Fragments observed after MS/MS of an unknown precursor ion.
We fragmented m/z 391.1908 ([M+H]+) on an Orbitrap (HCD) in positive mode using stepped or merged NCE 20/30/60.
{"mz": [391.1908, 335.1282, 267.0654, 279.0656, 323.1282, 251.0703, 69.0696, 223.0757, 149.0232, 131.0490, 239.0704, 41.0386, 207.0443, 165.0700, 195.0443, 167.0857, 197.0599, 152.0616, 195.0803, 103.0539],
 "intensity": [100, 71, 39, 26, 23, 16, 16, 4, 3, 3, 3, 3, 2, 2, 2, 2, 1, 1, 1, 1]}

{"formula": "C25H26O4", "np_class": "Shikimates and Phenylpropanoids > Isoflavonoids > Isoflavones", "name": "Erysubin f", "smiles": "C(C=C(C)C)c1cc(-c2coc3c(CC=C(C)C)c(O)ccc3c2=O)ccc1O"}
